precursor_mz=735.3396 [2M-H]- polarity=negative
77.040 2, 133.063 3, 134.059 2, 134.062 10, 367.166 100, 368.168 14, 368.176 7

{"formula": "C21H24N2O4", "fragments": "367.166 C21H23N2O4-; 134.062 C8H8NO-", "groups": "carboxylic acid, amide, tertiary amine, benzene ring, morpholine", "smiles": "CN(CC1OCCN(C)C1c1ccccc1)C(=O)c1cccc(C(=O)O)c1", "instrument": "Bruker timsTOF Pro 2", "collision_energy": "stepped 20/40/60 eV", "ccs": "263.7"}
